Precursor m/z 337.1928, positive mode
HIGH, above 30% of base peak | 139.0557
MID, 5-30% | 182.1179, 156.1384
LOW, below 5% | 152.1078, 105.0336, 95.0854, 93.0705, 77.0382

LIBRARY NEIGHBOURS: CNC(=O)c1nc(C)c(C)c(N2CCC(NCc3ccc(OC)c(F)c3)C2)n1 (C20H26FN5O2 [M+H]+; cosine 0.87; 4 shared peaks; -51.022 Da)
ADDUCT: [M+H]+
CANDIDATE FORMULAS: C11H25FN8OS (-0.2 ppm), C18H25FN2O3 (+1.8 ppm), C16H27F3N2S (+2.4 ppm), C21H24N2O2 (+5.2 ppm), C26H24 (-6.8 ppm); 32 CHNOPSFCl formulas within 10 ppm
FORMULA: C18H25FN2O3
FRAGMENTS: 182.1179 C10H16NO2+, 156.1384 C9H18NO+, 139.0557 C8H8FO+, 95.0854 C7H11+, 77.0382 C6H5+
SMILES: C1COCCC1C1CCN(C(=O)NCc2ccc(OC)c(F)c2)C1
INSTRUMENT: Bruker timsTOF Pro 2
COLLISION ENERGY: 40 eV
CCS: 187.5
